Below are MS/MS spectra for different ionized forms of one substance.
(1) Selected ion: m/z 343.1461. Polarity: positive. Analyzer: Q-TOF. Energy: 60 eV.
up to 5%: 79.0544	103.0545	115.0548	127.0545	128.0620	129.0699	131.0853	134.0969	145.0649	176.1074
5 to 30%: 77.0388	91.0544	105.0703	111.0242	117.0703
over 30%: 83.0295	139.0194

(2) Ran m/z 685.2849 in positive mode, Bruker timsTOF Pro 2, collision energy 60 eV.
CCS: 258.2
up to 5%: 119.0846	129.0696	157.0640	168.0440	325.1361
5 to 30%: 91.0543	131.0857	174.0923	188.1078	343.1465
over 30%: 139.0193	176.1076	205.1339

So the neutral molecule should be 342.1388 from 343.1461 as [M+H]+, 342.1388 from 685.2849 as [2M+H]+.
formula	C19H19FN2O3
fragments	from the [2M+H]+ precursor, 205.1339 C12H17N2O+, 139.0193 C7H4FO2+, 131.0857 C10H11+, 91.0543 C7H7+
smiles	CN1C(=O)CC(CNC(=O)c2ccc(O)cc2F)C1c1ccccc1
